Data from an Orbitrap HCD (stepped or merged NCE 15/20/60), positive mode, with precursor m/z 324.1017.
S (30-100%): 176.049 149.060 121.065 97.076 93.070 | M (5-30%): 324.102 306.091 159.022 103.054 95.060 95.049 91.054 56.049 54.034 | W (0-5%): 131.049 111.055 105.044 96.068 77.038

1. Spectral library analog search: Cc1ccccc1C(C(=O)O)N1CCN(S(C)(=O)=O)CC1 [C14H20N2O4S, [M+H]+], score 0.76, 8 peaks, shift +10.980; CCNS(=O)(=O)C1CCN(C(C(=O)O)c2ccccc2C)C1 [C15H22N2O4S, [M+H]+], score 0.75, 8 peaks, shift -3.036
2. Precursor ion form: [M+H]+
3. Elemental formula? C14H17N3O4S
4. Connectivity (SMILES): Cc1cnn(C)c1S(=O)(=O)NCc1ccccc1CC(=O)O
